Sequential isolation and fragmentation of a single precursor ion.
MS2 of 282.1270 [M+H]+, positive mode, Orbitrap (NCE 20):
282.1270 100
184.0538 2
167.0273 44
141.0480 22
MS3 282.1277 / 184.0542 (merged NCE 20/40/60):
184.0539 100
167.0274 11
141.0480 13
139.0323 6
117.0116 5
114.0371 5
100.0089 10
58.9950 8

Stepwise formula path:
C13H20N3O2S+, minus C6H10O gives C7H10N3OS+
FORMULA: C13H19N3O2S
SMILES: CC(NC(=O)c1cnc(NC2CC2)s1)C1CCOC1
